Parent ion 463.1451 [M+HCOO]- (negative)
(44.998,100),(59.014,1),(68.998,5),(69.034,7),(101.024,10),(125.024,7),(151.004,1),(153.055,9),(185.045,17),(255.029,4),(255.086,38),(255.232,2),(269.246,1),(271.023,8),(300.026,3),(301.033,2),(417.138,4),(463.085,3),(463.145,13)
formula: C18H26O11
fragments: 255.086 C12H15O6-; 185.045 C8H9O5-; 153.055 C8H9O3-; 101.024 C4H5O3-; 44.998 CHO2-
np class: Terpenoids; Monoterpenoids; Secoiridoid monoterpenoids
smiles: CC=C1C(OC2OC(CO)C(O)C(O)C2O)OC=C(C(=O)OC)C1CC(=O)OC
name: oleoside dimethyl ester
reported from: Fraxinus excelsior, Ligustrum lucidum and others
instrument: Orbitrap ID-X
collision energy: stepped or merged NCE 15/20/60
